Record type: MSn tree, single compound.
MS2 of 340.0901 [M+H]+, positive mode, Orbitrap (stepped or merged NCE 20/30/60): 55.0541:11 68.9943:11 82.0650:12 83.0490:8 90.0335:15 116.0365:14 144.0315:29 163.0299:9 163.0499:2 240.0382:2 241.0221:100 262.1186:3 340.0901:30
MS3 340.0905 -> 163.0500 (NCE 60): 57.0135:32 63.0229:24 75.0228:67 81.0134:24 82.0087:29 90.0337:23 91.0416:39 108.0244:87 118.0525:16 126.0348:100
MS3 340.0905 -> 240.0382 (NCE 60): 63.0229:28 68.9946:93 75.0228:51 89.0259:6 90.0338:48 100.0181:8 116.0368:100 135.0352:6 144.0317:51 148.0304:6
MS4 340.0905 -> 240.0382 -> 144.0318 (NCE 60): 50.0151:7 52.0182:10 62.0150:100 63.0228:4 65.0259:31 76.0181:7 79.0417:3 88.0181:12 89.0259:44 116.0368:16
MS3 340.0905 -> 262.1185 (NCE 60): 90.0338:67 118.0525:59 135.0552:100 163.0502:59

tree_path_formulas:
C15H13F3N3O3+ -(C5H8O2)-> C10H5F3N3O+ -(C2HF3N)-> C8H4N2O+
Q: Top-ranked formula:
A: C15H12F3N3O3
Q: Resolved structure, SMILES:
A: O=C(c1cccc(-c2noc(C(F)(F)F)n2)c1)N1C2COCC1C2
Q: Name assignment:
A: 6-{3-[5-(trifluoromethyl)-1,2,4-oxadiazol-3-yl]benzoyl}-3-oxa-6-azabicyclo[3.1.1]heptane
